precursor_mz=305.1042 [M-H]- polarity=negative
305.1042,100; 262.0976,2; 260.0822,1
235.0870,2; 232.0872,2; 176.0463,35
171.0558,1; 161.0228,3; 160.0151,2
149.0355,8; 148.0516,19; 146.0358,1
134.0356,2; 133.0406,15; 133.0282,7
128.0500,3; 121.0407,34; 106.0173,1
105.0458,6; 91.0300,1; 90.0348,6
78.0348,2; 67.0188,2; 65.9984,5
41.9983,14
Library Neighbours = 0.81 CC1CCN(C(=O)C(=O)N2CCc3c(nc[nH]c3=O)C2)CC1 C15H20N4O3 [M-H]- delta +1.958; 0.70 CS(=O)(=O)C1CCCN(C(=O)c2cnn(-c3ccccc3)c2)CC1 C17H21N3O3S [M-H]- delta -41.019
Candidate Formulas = C17H14N4O2 (-0.7 ppm), C11H21F3O4S (+0.7 ppm), C17H22OS2 (+0.9 ppm), C9H18N6O4S (+1.5 ppm), C16H18O6 (+3.7 ppm); 25 CHNOPSFCl formulas within 5 ppm
Formula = C17H14N4O2
Fragments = 176.0463 C8H6N3O2-; 148.0516 C7H6N3O-; 133.0406 C7H5N2O-; 121.0407 C6H5N2O-; 41.9983 CNO-
Smiles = C(=O)(c1cncc2ccccc12)N1CCc2c(nc[nH]c2=O)C1
Name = 7-(isoquinoline-4-carbonyl)-3H,4H,5H,6H,7H,8H-pyrido[3,4-d]pyrimidin-4-one
Instrument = Orbitrap ID-X, MSn scans merged into one pseudo-MS2
Collision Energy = stepped or merged NCE 20/40/45/60
